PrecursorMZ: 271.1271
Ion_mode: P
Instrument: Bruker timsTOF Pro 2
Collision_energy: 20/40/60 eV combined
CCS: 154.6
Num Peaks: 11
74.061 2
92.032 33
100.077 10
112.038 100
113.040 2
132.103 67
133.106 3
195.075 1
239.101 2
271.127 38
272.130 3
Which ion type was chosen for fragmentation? [M+H]+
Candidate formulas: C10H17F3N2O3 (+2.6 ppm), C8H14N8O3 (+3.5 ppm), C14H20FO2P (+4.9 ppm), C18H19Cl (+8.5 ppm), C8H17ClF2N6 (+10.0 ppm); 22 CHNOPSFCl formulas within 10 ppm
Determine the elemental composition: C10H17F3N2O3
Fragment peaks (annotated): 132.103 C6H14NO2+; 112.038 C3H5F3N+; 100.077 C5H10NO+; 92.032 C3H4F2N+
Tentative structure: COCC1CN(C(=O)CNCC(F)(F)F)CCO1
